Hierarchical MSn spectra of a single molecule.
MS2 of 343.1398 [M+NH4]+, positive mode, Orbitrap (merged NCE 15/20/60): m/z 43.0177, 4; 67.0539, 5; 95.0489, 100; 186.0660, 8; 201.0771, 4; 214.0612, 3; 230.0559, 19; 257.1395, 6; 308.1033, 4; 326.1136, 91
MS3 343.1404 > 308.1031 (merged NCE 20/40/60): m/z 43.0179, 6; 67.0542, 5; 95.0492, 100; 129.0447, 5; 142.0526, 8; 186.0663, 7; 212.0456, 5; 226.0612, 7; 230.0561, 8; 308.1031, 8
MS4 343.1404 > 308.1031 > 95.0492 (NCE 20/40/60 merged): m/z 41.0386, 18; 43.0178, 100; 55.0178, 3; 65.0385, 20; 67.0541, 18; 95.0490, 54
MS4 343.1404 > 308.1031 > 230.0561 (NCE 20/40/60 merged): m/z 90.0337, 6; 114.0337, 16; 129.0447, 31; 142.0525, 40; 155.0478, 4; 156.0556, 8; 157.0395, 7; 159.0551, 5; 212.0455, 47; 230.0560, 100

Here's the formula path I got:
C17H19N4O4+ -(H5NO)-> C17H14N3O3+ -(C11H7N3O2)-> C6H7O+
C17H19N4O4+ -(H5NO)-> C17H14N3O3+ -(C6H6)-> C11H8N3O3+
Based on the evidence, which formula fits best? C17H15N3O4. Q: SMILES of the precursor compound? Cc1ccc(CC(=O)Nc2cccc(-n3ccc(C(=O)O)n3)c2)o1.
